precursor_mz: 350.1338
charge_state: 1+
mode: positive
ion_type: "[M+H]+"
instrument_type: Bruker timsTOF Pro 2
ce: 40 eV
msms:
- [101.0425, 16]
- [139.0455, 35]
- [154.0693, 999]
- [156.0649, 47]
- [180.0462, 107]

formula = C17H20FN3O2S
smiles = CCc1nc(CCNC(=O)c2cc(NC(C)=O)ccc2F)sc1C
